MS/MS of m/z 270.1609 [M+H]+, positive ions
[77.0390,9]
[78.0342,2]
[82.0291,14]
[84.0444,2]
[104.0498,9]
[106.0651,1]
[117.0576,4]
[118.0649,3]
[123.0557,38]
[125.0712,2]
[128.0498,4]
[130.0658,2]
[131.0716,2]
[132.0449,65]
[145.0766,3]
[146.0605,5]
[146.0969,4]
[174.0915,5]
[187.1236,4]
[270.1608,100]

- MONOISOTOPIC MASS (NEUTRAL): 269.1528
- Candidate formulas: C16H19N3O (+3.0 ppm), C14H24NO2P (-3.1 ppm), C15H24ClNO (-3.8 ppm), C10H21F2N3O3 (-5.5 ppm), C9H16FN9 (+8.7 ppm); 12 CHNOPSFCl formulas within 10 ppm
- Which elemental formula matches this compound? C16H19N3O
- Which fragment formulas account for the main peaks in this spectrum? 174.0915 C11H12NO+, 146.0605 C9H8NO+, 132.0449 C8H6NO+, 128.0498 C9H6N+, 123.0557 C6H7N2O+, 104.0498 C7H6N+, 82.0291 C4H4NO+, 77.0390 C6H5+
- Single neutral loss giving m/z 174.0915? C5H8N2
- Canonical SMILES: Cc1nn(C)cc1C(=O)N1CCCCc2ccccc21
- Which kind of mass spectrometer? Bruker timsTOF Pro 2
- CE: 20/40/60 eV combined
- Collision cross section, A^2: 164.3
